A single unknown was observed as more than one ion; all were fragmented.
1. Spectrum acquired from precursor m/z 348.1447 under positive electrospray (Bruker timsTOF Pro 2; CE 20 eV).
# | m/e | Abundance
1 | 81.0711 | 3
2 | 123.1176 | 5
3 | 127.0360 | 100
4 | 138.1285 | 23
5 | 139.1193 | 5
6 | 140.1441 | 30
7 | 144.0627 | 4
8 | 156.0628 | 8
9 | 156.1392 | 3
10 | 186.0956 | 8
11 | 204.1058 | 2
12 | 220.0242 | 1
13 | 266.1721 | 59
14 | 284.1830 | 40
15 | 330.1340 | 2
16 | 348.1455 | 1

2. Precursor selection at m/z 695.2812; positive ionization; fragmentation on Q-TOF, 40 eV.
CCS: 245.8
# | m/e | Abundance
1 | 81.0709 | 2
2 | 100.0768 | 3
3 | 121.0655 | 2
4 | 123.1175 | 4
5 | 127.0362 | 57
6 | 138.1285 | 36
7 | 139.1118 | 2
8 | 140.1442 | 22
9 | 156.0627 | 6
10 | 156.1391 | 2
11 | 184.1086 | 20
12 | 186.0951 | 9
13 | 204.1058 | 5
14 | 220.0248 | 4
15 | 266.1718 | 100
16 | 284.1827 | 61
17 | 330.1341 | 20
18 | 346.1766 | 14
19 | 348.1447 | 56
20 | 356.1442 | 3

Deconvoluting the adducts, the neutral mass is 347.1374 from 348.1447 as [M+H]+, 347.1370 from 695.2812 as [2M+H]+.
Formula: C16H23F2NO3S
Fragments: from the [M+H]+ precursor, 140.1441 C9H18N+; 138.1285 C9H16N+; 127.0360 C7H5F2+; 123.1176 C9H15+; 81.0711 C6H9+
Smiles: O=S(=O)(Cc1c(F)cccc1F)NCC1(CCO)CCCCC1
